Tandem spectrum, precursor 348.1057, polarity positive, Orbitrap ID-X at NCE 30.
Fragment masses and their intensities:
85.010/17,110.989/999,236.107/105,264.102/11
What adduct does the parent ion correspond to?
[M+H-H2O]+
Monoisotopic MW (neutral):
365.1086
Which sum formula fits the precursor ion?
C21H18NO2S+
Identify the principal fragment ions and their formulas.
236.107 C16H14NO+, 110.989 C5H3OS+
Interpret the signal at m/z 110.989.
C5H3OS+
Loss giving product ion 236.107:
C5H4OS
Identify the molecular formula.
C21H19NO3S
Rings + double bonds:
13
What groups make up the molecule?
amide, ketone, benzene ring, thiophene
Structure, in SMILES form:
Cc1ccc(C(=O)COc2cccc(NC(=O)c3cccs3)c2)cc1C
Title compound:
N-[3-[2-(3,4-dimethylphenyl)-2-oxoethoxy]phenyl]thiophene-2-carboxamide
